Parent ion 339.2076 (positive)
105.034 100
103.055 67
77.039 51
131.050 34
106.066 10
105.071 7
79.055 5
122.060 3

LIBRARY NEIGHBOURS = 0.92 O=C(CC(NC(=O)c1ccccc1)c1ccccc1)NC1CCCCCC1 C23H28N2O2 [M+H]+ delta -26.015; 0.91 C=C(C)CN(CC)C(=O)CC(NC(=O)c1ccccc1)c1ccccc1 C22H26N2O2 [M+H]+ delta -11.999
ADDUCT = [M+H]+
NEUTRAL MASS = 338.1994
FORMULA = C21H26N2O2
FRAGMENTS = 105.034 C7H5O+; 103.055 C8H7+; 77.039 C6H5+
SMILES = CCC(C)(C)NC(=O)CC(NC(=O)c1ccccc1)c1ccccc1
INSTRUMENT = Bruker timsTOF Pro 2
COLLISION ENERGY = 60 eV
CCS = 189.8
